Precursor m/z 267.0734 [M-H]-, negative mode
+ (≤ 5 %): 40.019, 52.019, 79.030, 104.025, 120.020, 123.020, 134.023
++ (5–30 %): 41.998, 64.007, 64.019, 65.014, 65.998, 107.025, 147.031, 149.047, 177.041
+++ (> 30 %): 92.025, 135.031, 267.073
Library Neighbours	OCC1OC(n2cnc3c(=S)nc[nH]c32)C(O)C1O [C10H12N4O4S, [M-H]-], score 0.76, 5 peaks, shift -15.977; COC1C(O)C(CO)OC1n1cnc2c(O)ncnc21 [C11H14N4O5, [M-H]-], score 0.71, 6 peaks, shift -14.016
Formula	C10H12N4O5
Fragments	177.041 C7H5N4O2-; 149.047 C6H5N4O-; 147.031 C6H3N4O-; 135.031 C5H3N4O-
Groups	alcohol; pyrazole; pyrimidine
Name	(2R,3S,4R,5R)-2-(hydroxymethyl)-5-(4-hydroxypyrazolo[3,4-d]pyrimidin-1-yl)oxolane-3,4-diol
Smiles	OCC1OC(n2ncc3c(O)ncnc32)C(O)C1O
Instrument	Orbitrap ID-X, MSn scans merged into one pseudo-MS2
Collision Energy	NCE 20/40/45/60 merged
